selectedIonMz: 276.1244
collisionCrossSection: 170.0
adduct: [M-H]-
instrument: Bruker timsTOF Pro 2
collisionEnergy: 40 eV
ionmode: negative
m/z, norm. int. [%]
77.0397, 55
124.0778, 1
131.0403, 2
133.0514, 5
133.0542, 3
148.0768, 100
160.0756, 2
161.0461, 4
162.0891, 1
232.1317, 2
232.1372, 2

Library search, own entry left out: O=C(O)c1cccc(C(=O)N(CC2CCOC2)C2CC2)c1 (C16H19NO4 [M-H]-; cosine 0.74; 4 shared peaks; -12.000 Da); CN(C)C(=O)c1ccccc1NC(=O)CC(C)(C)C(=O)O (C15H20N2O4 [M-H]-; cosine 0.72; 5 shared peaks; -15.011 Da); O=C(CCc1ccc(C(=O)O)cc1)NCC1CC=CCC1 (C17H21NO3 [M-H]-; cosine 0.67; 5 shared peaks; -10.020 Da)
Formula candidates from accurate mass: C15H19NO4 (+1.0 ppm), C8H16F5N5 (-3.3 ppm), C8H16FN7O3 (+6.5 ppm), C6H18F3N7S (+7.3 ppm); 15 CHNOPSFCl formulas within 10 ppm
Elemental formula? C15H19NO4
Formula, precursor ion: C15H18NO4-
Peak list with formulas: 148.0768 C9H10NO-, 133.0542 C8H7NO-, 77.0397 C6H5-
Neutral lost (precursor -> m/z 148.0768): C6H8O3
Determine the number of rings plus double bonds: 7
Present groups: carboxylic acid, amide, benzene ring
Annotation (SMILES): CCN(CC1CCCO1)C(=O)c1cccc(C(=O)O)c1
Substance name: 3-{ethyl[(oxolan-2-yl)methyl]carbamoyl}benzoic acid
